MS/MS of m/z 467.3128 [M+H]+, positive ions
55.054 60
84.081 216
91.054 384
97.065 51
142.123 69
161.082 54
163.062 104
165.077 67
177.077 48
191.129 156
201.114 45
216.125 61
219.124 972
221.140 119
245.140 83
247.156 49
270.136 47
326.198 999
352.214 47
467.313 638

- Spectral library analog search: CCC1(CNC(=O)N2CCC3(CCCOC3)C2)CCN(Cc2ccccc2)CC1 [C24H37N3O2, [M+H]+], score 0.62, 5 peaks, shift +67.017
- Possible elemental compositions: C26H38N6O2 (-0.2 ppm), C23H47O7P (-0.9 ppm), C34H39F (+4.2 ppm); 36 CHNOPSFCl formulas within 5 ppm
- Give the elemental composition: C26H38N6O2
- Product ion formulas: 326.198 C18H24N5O+; 219.124 C11H15N4O+; 191.129 C10H15N4+; 91.054 C7H7+; 84.081 C5H10N+
- Diagnostic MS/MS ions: 91.054 = benzyl/tropylium
- What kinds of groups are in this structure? amide, tertiary amine, benzene ring, piperazine, pyrimidine
- Structure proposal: CC(C)CNc1nc(N2CCN(CC3CCCOC3)CC2)ncc1C(=O)NCc1ccccc1
- Instrument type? Orbitrap ID-X, MSn scans merged into one pseudo-MS2
- Which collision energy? merged NCE 20/40/45/60
